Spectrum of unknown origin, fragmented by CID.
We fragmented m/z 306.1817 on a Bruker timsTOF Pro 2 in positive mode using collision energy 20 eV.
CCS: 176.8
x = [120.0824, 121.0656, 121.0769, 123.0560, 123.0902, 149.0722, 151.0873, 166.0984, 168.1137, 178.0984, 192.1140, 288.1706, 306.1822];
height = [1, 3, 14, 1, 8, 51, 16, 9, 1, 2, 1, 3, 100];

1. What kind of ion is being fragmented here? [M+H]+
2. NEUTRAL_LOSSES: H2O (water) to 288.1706
3. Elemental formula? C16H23N3O3
4. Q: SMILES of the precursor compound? Cn1ncc(C2CC2)c1C(=O)NC1CC(O)C12CCOCC2
